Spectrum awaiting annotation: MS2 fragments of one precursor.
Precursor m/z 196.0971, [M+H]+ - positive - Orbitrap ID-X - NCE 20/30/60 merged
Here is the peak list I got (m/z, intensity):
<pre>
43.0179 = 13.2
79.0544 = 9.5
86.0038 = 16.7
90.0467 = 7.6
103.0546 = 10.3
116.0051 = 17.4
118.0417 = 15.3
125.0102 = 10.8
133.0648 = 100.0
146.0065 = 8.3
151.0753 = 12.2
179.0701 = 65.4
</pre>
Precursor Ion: C10H14NO3+
Fragments: 179.0701 C10H11O3+; 151.0753 C9H11O2+; 133.0648 C9H9O+; 118.0417 C8H6O+; 103.0546 C8H7+; 90.0467 C7H6+; 79.0544 C6H7+; 43.0179 C2H3O+
Neutral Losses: H3N (ammonia) to 179.0701
Formula: C10H13NO3
Class: Carboxylic acids and derivatives
Smiles: COc1ccc(C(C)(N)C(=O)O)cc1
